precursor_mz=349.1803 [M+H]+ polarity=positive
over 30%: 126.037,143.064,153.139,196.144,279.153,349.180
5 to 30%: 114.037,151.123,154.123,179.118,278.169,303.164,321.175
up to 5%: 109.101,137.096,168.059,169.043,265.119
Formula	C16H24N6OS
Fragments	279.153 C15H23N2OS+, 143.064 C6H11N2S+, 126.037 C6H8NS+
Smiles	c1sc(CCNC(=O)CC2(Cn3cnnn3)CCCCC2)nc1C
Instrument	Orbitrap ID-X
Collision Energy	NCE 20
